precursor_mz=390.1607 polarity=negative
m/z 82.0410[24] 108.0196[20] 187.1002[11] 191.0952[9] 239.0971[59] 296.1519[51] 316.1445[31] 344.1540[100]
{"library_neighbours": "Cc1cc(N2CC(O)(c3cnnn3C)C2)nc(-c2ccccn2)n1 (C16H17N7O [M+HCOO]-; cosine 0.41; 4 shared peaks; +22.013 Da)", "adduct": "[M+HCOO]-", "candidate_formulas": "C17H23N5OS (+0.5 ppm), C13H26ClF2N3O3 (-1.7 ppm), C15H30Cl2FNO2 (-3.7 ppm), C9H19F4N9O (-6.9 ppm); 44 CHNOPSFCl formulas within 10 ppm", "formula": "C17H23N5OS", "fragments": "344.1540 C17H22N5OS-, 296.1519 C16H18N5O-, 239.0971 C10H15N4OS-, 191.0952 C9H11N4O-, 187.1002 C10H11N4-, 108.0196 C4H2N3O-, 82.0410 C3H4N3-", "smiles": "CSC1(CNC(=O)Nc2ccn(CCc3ccncc3)n2)CCC1", "name": "3-{[1-(methylsulfanyl)cyclobutyl]methyl}-1-{1-[2-(pyridin-4-yl)ethyl]-1H-pyrazol-3-yl}urea", "instrument": "Bruker timsTOF Pro 2", "collision_energy": "20 eV", "ccs": "201.9"}
